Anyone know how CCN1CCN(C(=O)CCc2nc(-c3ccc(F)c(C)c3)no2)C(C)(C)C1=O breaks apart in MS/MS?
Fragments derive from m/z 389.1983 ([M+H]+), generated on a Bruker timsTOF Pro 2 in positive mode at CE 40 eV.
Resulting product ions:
140.1076:999 153.1031:566 205.0783:264 162.0725:219 126.0922:192 151.0733:177 125.0712:66 126.0556:52 304.1468:52 129.1393:49 112.0766:46 169.0982:46 139.1242:45 177.0830:43 163.0717:36 157.1345:32 125.1081:31 100.0762:26 188.0514:26 72.0815:22
